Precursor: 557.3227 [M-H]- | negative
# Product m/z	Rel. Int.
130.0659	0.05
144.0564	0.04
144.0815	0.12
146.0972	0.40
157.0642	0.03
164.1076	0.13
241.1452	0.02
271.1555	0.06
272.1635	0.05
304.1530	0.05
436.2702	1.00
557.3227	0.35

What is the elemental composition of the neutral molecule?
C32H42N6O3
Structure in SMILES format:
Cc1ccc(CCCO)c(NCc2ccc3nc(NCCCN4CCOCC4)n(Cc4nc(C)ccc4O)c3c2)c1
Instrument:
Orbitrap ID-X
Collision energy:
NCE 20/30/60 merged
